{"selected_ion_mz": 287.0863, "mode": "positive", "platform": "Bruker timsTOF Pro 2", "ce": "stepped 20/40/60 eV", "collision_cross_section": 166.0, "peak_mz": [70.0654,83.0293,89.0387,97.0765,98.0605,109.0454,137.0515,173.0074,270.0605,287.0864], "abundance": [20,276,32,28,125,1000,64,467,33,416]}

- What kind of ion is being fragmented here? [M+H]+
- Exact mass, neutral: 286.0787
- What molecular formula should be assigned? C12H15FN2O3S
- What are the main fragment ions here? 173.0074 C7H6FO2S+; 109.0454 C7H6F+; 98.0605 C5H8NO+
- what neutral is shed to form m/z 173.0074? C5H10N2O
- Does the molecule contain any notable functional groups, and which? lactam, sulfonamide, benzene ring, aryl fluoride
- Assigned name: 4-fluoro-3-methyl-N-(6-oxopiperidin-3-yl)benzene-1-sulfonamide
- Identify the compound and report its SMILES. Cc1cc(S(=O)(=O)NC2CCC(=O)NC2)ccc1F
